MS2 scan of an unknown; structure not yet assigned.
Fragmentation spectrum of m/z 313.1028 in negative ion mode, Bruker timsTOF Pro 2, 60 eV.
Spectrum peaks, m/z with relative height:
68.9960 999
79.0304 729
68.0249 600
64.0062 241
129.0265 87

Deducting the [M-H]- adduct from the precursor gives 313.1028 + 1.0073 = 314.1101 Da.
Mass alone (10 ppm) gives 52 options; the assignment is C12H13F3N6O, error -0.7 ppm, RDBE 8.
Fragment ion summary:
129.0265 C5H3F2N2-, loss of C7H9FN4O
79.0304 C4H3N2-, loss of C8H9F3N4O
68.9960 CF3-, loss of C11H12N6O
68.0249 C2H2N3-, loss of C10H10F3N3O
64.0062 C3N2-, loss of C9H12F3N4O
Parts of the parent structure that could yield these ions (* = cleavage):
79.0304 *c1cc(*)n(C)n1
68.9960 *C(F)(F)F
68.0249 *c1ncnn1*
Spectrum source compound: Cn1nc(C(F)(F)F)cc1C(=O)NC1CCCn2ncnc21, C12H13F3N6O.
